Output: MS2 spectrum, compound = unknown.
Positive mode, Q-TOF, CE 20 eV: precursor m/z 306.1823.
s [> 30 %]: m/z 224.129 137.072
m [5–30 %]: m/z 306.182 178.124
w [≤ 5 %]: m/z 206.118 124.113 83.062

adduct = [M+H]+
precursor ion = C16H24N3O3+
formula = C16H23N3O3
rdbe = 7
smiles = Cc1cnn(CCC(=O)N2C(C(=O)O)CC3CCCCC32)c1
name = 1-[3-(4-methyl-1H-pyrazol-1-yl)propanoyl]-octahydro-1H-indole-2-carboxylic acid
